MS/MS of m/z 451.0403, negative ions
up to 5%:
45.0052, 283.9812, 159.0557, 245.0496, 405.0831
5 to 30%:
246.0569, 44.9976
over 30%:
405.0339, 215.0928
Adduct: [M+HCOO]-. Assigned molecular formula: C18H16Cl2N4OS. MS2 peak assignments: 405.0339 C18H15Cl2N4OS-, 215.0928 C11H11N4O-. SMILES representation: Cn1c(CNC(=O)c2ccccc2)nnc1SCc1ccc(Cl)c(Cl)c1. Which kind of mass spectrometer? Orbitrap ID-X. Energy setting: 20% (normalized).
